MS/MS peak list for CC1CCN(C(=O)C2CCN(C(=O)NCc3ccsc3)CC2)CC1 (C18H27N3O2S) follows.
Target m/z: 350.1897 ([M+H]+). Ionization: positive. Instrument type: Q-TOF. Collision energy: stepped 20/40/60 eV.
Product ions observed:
MZ 237.160, rel_int 100 / MZ 194.154, rel_int 58 / MZ 97.011, rel_int 44 / MZ 350.190, rel_int 24 / MZ 126.092, rel_int 23 / MZ 100.112, rel_int 20 / MZ 209.165, rel_int 18 / MZ 307.184, rel_int 9 / MZ 112.076, rel_int 8 / MZ 83.086, rel_int 8 / MZ 84.082, rel_int 6 / MZ 211.181, rel_int 5 / MZ 82.065, rel_int 4 / MZ 98.097, rel_int 3 / MZ 252.171, rel_int 3 / MZ 99.007, rel_int 2 / MZ 208.079, rel_int 2 / MZ 110.060, rel_int 2
